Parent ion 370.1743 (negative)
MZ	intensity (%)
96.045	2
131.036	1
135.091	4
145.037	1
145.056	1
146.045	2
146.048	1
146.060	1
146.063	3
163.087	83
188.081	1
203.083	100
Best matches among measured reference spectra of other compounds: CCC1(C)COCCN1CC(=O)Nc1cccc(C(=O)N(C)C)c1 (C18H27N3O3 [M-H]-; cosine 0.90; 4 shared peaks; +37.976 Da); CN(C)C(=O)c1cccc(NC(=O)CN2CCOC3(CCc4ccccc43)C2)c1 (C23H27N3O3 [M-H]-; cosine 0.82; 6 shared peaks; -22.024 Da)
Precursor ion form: [M-H]-
Formulas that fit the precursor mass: C18H24F3N3O2 (-1.3 ppm), C21H23F2N3O (+1.8 ppm), C13H27F2N5O3S (+3.5 ppm), C15H26ClN7O2 (-5.6 ppm), C10H23F2N9O4 (-6.8 ppm); 56 CHNOPSFCl formulas within 10 ppm
Best-fit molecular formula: C18H24F3N3O2
Exercise: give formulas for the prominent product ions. 203.083 C11H11N2O2-; 163.087 C9H11N2O-; 135.091 C8H11N2-
Identify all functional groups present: amide; tertiary amine; benzene ring; pyrrolidine; trifluoromethyl
Annotated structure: CC1(C)C(C(F)(F)F)CCN1CC(=O)Nc1cccc(C(=O)N(C)C)c1
Name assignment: 3-{2-[2,2-dimethyl-3-(trifluoromethyl)pyrrolidin-1-yl]acetamido}-N,N-dimethylbenzamide
Instrument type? Bruker timsTOF Pro 2
Collision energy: 60 eV
Collision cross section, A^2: 189.0
